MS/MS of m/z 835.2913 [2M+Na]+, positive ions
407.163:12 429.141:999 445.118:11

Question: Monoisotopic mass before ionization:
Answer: 406.1504
Question: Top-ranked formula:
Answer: C21H21F3N2O3
Question: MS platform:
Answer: Bruker timsTOF Pro 2
Question: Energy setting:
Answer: 40 eV
Question: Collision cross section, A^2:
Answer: 264.6
